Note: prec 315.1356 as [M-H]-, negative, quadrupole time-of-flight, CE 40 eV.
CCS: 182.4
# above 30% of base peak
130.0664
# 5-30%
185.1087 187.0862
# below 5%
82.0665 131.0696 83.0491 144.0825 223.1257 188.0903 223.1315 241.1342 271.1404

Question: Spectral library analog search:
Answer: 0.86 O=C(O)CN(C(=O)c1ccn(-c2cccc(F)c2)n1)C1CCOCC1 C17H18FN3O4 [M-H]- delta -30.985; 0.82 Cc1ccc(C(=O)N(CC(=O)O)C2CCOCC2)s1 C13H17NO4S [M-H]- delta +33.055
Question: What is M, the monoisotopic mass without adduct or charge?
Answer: 316.1423
Question: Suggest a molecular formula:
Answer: C17H20N2O4
Question: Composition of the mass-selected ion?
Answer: C17H19N2O4-
Question: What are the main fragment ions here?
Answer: 187.0862 C11H11N2O-; 185.1087 C12H13N2-; 130.0664 C9H8N-; 83.0491 C5H7O-; 82.0665 C5H8N-
Question: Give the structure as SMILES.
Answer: Cn1ccc2c(C(=O)N(CC(=O)O)C3CCOCC3)cccc21
